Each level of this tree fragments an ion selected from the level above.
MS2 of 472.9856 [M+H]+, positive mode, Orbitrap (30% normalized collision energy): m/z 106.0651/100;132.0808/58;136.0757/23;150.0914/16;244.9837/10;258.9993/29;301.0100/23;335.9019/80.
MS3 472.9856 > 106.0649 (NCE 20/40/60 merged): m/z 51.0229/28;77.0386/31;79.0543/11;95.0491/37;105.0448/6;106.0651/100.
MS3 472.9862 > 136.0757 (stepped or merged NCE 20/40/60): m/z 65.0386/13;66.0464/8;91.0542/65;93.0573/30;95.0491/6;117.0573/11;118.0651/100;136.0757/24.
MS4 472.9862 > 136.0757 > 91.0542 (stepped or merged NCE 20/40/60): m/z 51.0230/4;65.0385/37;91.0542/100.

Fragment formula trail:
C21H19Br2N2O+ -(C14H11Br2NO)-> C7H8N+
C21H19Br2N2O+ -(C13H9Br2N)-> C8H10NO+ -(CH3NO)-> C7H7+
{"formula": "C21H18Br2N2O", "class": "Biphenyls and derivatives", "name": "P7C3", "smiles": "c1ccccc1NCC(O)Cn1c2ccc(Br)cc2c2cc(Br)ccc21"}
